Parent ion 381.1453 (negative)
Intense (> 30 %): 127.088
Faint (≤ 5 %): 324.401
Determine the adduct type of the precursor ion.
[M+HCOO]-
Candidate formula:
C20H20N2O3
For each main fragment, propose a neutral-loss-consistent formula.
127.088 C6H11N2O-
Resolved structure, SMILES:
NC(=O)C1CCCN(C(=O)Cc2cc3c(ccc4ccccc43)o2)C1
Which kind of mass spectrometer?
Bruker timsTOF Pro 2
Which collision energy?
40 eV
Collision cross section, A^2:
191.2
